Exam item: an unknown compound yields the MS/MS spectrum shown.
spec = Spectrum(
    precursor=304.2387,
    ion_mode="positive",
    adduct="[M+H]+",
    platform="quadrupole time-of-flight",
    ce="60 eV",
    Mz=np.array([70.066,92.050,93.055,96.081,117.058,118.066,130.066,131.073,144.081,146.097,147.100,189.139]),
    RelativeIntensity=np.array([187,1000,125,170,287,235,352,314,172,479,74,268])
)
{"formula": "C18H29N3O", "smiles": "c1cncc(CC2CCN(CC(=O)NC(C)C(C)C)CC2)c1"}
